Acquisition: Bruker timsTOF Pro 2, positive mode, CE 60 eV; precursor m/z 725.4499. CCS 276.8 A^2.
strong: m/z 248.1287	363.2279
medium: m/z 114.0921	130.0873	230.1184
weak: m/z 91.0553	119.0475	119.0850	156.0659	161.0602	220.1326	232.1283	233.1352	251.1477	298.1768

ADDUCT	[2M+H]+
FORMULA	C20H30N2O4
PRECURSOR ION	C40H61N4O8+
RDBE	7
GROUPS	amide; alcohol; tertiary amine; benzene ring; morpholine
SMILES	N1(C(=O)c2ccc(CN3CC(C)OC(C)C3)cc2)CC(C)OC(CO)C1
